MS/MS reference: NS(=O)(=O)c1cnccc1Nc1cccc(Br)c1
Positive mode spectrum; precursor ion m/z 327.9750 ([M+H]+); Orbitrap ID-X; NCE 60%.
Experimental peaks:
mass	Abundance	annotation
67.042	2
94.053	2	C5H6N2+
98.006	3	C4H4NS+
125.017	11
141.057	2
168.068	100	C11H8N2+
175.033	3
184.063	3
185.955	2
203.028	2	C10H7N2OS+
232.030	4	C11H8N2O2S+
246.987	4	C11H8BrN2+
261.974	6
262.982	5
293.946	3	C11H7BrN2OS+
